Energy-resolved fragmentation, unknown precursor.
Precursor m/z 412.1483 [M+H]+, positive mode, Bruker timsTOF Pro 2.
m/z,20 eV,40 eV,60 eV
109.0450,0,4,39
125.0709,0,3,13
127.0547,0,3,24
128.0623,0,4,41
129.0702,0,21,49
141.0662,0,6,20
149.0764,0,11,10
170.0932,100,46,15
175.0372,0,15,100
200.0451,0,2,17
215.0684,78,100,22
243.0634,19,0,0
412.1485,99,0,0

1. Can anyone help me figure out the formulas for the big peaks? 243.0634 C12H10F3O2+, 215.0684 C11H10F3O+, 175.0372 C8H6F3O+, 141.0662 C6H9N2O2+, 129.0702 C10H9+, 127.0547 C10H7+, 125.0709 C6H9N2O+
2. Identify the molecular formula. C19H20F3N3O4
3. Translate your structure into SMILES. FC(F)(F)Oc1ccc(C2CC(C(=O)N3CCCC4(C3)NC(=O)NC4=O)C2)cc1
